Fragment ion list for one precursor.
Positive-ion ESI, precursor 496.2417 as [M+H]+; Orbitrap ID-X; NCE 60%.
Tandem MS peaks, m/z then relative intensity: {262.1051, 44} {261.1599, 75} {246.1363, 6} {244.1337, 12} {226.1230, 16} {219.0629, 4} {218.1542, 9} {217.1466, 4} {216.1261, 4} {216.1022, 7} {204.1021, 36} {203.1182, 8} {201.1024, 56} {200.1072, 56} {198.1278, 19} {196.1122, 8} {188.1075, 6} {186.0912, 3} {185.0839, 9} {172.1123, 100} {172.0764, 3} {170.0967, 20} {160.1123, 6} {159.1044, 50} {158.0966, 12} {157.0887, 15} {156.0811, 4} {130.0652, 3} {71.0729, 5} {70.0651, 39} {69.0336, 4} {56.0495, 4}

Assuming [M+H]+, subtracting the adduct gives 496.2417 - 1.0073 = 495.2344 Da for the neutral.
Taking C25H32F3N3O4 from the 109 candidates at 5 ppm (-0.1 ppm error, RDBE 10).
How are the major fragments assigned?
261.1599 C15H21N2O2+, loss of C10H12F3NO2
201.1024 C12H13N2O+, loss of C13H20F3NO3
200.1072 C13H14NO+, loss of C12H19F3N2O3
172.1123 C12H14N+, loss of C13H19F3N2O4
159.1044 C11H13N+, loss of C14H20F3N2O4
Structural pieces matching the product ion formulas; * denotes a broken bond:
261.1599 *C(C)Cc1cc2c(c(C(N)=O)c1)N(CCCO)CC2
Hit: Silodosin, C25H32F3N3O4, CC(Cc1cc2c(c(C(N)=O)c1)N(CCCO)CC2)NCCOc1ccccc1OCC(F)(F)F
What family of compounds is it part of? Organoheterocyclic compounds > Indoles and derivatives > Indolecarboxylic acids and derivatives
